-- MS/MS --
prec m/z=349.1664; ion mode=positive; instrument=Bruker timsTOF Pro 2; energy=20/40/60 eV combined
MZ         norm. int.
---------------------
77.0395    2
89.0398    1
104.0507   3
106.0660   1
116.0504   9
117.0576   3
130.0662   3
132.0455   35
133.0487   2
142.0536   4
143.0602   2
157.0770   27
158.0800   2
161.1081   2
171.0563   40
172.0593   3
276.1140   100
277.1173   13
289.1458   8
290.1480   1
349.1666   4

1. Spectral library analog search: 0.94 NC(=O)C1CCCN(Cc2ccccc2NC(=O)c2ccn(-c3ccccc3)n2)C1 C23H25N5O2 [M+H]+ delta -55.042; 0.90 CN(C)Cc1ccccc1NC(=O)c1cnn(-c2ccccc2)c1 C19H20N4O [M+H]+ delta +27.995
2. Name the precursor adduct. [M+H]+
3. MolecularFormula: C20H20N4O2
4. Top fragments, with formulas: 276.1140 C17H14N3O+, 171.0563 C10H7N2O+, 157.0770 C10H9N2+, 132.0455 C8H6NO+, 116.0504 C8H6N+
5. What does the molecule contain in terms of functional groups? amide; benzene ring; pyrazole
6. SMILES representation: CC(=O)N(C)Cc1ccccc1NC(=O)c1ccn(-c2ccccc2)n1
